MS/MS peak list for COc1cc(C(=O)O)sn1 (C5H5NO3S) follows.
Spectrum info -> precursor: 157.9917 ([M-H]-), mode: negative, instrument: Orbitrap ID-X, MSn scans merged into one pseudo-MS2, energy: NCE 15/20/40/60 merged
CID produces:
dominant, >30%: 56.9802, 81.9755, 114.0017 | intermediate, 5-30%: 50.0034, 65.9983, 98.9783
